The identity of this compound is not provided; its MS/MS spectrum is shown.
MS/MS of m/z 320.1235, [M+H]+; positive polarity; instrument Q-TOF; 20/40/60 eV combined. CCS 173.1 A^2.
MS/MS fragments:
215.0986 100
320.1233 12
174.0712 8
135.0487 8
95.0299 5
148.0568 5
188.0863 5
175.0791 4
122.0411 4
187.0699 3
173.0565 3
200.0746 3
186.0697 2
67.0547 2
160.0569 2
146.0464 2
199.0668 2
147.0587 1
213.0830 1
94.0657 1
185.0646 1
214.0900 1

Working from [M+H]+: M = 320.1235 - 1.0073 = 319.1162 Da.
Mass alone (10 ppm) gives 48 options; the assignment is C16H18FN3OS, error +2.4 ppm, RDBE 9.
My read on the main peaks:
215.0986 C13H12FN2+, loss of C3H7NOS
95.0299 C6H4F+, loss of C10H15N3OS
Confirmed: NC(=O)CCSCc1nn(-c2ccc(F)cc2)c2c1CCC2 (C16H18FN3OS).
